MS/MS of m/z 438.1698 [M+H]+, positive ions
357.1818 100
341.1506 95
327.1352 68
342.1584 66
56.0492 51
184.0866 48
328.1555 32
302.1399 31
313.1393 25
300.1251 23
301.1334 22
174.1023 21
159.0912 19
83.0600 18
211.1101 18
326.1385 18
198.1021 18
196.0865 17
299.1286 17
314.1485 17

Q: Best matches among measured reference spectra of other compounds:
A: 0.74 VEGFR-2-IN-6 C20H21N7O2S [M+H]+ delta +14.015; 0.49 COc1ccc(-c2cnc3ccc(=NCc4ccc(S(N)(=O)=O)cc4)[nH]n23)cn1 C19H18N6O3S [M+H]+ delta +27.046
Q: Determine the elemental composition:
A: C21H23N7O2S
Q: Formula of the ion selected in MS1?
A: C21H24N7O2S+
Q: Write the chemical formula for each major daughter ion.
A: 357.1818 C21H21N6+, 342.1584 C20H18N6+, 341.1506 C20H17N6+, 328.1555 C20H18N5+, 174.1023 C10H12N3+
Q: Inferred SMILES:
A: Cc1ccc(Nc2nccc(N(C)c3ccc4c(C)n(C)nc4c3)n2)cc1S(N)(=O)=O
Q: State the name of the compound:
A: Pazopanib
Q: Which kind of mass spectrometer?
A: Orbitrap ID-X
Q: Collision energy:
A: NCE 60
